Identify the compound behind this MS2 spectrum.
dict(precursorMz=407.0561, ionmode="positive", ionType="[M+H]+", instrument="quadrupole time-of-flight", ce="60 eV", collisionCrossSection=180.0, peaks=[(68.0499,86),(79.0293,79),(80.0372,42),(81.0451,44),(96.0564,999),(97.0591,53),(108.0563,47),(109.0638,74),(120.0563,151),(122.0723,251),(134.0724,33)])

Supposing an [M+H]+ ion, M works out to 407.0561 - 1.0073 = 406.0488 Da.
Formula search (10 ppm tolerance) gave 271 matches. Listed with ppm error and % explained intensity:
C18H7F5N4O2 -0.2 ppm, 100%
C13H13F2N4O7P -0.4 ppm, 100%
C12H9F3N6O7 +0.8 ppm, 100%
C15H14ClF3N4O2S +2.5 ppm, 100%
While C15H14ClF3N4O2S and C18H7F5N4O2 explain an equal share of the peaks, the assignment goes to C15H14ClF3N4O2S (+2.5 ppm, RDBE 9).
Interpreting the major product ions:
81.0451 C4H5N2+, loss of C11H10ClF3N2O2S
80.0372 C4H4N2+, loss of C11H11ClF3N2O2S
79.0293 C4H3N2+, loss of C11H12ClF3N2O2S
68.0499 C4H6N+, loss of C11H9ClF3N3O2S
Suggested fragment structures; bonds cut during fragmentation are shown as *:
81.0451 *c1ncccn1
80.0372 *c1ncccn1
79.0293 *c1ncccn1
Verdict: 2-{4-[4-chloro-2-(trifluoromethyl)benzenesulfonyl]piperazin-1-yl}pyrimidine, formula C15H14ClF3N4O2S, SMILES O=S(=O)(c1ccc(Cl)cc1C(F)(F)F)N1CCN(c2ncccn2)CC1.
